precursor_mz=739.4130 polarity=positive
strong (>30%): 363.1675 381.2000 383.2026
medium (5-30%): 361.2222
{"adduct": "[2M+Na]+", "neutral_mass": "358.2117", "formula": "C18H26N6O2", "precursor_ion": "C36H52N12NaO4+", "instrument": "Bruker timsTOF Pro 2", "collision_energy": "40 eV", "ccs": "268.0"}
